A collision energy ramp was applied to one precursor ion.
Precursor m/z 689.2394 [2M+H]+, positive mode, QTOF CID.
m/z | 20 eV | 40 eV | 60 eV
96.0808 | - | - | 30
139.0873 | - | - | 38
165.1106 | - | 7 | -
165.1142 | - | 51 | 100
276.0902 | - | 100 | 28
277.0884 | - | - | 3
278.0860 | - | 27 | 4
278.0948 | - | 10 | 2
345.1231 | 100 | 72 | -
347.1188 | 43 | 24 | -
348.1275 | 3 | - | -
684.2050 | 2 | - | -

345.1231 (C16H18ClN6O+) rules the low-energy spectrum, and 165.1142 (C8H13N4+) rules the high-energy one.
Fragments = 345.1231 C16H18ClN6O+; 276.0902 C14H15ClN3O+; 165.1142 C8H13N4+; 96.0808 C6H10N+
Formula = C16H17ClN6O
Smiles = Clc1ccccc1-c1nnc(CN2CCCC2Cn2cncn2)o1
Name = 2-(2-chlorophenyl)-5-({2-[(1H-1,2,4-triazol-1-yl)methyl]pyrrolidin-1-yl}methyl)-1,3,4-oxadiazole
